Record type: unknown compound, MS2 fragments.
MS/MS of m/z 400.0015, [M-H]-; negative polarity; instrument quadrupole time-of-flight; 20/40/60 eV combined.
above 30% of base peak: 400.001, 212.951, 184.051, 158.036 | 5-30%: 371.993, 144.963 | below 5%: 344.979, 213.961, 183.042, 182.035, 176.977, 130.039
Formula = C17H9Cl2N5O3
Name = 6,8-dichloro-4-oxo-N-[4-(2H-1,2,3,4-tetrazol-2-yl)phenyl]-4H-chromene-2-carboxamide
Smiles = O=C(Nc1ccc(-n2ncnn2)cc1)c1cc(=O)c2cc(Cl)cc(Cl)c2o1
